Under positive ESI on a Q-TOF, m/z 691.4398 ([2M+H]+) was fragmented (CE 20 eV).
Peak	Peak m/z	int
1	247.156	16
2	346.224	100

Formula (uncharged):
C18H27N5O2
Identify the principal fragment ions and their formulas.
346.224 C18H28N5O2+; 247.156 C13H19N4O+
Does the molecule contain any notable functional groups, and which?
amide; nitrile; urea; piperidine
Propose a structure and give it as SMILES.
CC(NC(=O)NC(C)(C)C)C1CCCN(C(=O)c2c[nH]c(C#N)c2)C1
